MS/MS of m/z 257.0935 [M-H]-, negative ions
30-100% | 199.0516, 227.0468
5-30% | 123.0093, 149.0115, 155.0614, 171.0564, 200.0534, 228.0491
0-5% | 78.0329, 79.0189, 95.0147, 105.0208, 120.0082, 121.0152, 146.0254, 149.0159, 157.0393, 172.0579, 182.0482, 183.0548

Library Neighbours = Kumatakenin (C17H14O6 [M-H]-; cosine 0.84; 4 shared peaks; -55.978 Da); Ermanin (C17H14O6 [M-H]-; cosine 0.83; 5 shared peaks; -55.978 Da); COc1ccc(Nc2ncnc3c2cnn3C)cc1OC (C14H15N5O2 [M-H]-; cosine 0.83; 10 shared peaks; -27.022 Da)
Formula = C14H14N2O3
Precursor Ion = C14H13N2O3-
Smiles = COc1ccc(NC(=O)c2ccncc2)cc1OC
Instrument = Bruker timsTOF Pro 2
Collision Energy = 40 eV
Ccs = 162.2
